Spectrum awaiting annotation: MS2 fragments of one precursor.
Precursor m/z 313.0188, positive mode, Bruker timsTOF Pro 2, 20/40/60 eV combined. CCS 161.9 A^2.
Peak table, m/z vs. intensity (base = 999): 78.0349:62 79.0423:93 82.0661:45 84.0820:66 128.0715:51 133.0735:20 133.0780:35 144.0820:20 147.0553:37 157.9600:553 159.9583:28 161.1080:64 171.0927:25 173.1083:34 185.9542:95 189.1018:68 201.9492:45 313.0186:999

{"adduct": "[M+H]+", "precursor_ion": "C12H14BrN2O3+", "fragments": "185.9542 C6H5BrNO+, 157.9600 C5H5BrN+, 79.0423 C5H5N+", "formula": "C12H13BrN2O3", "rdbe": "7", "groups": "carboxylic acid, amide, pyridine, piperidine, aryl bromide", "smiles": "O=C(O)C1CCCCN1C(=O)c1ccncc1Br"}
